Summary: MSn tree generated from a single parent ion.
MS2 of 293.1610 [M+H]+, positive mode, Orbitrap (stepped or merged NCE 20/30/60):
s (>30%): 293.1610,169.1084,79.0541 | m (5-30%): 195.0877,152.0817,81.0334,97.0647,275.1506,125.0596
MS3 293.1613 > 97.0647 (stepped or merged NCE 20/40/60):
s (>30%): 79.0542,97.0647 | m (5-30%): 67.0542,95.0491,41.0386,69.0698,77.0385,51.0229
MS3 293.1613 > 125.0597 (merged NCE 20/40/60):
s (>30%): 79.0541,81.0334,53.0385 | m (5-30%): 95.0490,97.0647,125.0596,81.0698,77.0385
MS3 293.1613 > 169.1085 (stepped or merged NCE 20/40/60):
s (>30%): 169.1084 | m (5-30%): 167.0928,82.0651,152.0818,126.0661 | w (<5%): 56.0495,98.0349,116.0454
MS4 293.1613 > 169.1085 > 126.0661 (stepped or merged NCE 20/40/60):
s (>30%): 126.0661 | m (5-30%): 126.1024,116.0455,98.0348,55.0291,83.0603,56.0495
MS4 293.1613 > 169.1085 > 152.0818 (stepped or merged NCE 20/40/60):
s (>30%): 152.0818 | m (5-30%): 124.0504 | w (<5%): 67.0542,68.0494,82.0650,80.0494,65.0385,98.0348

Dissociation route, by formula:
C14H21N4O3+ -(C8H12N4O2)-> C6H9O+
C14H21N4O3+ -(C7H12N4O)-> C7H9O2+
C14H21N4O3+ -(C7H8O2)-> C7H13N4O+ -(C2H5N)-> C5H8N3O+
C14H21N4O3+ -(C7H8O2)-> C7H13N4O+ -(H3N)-> C7H10N3O+
Molecular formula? C14H20N4O3. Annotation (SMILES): O=C(C1CC2CCC1O2)N1CCC(c2n[nH]c(=O)[nH]2)CC1.
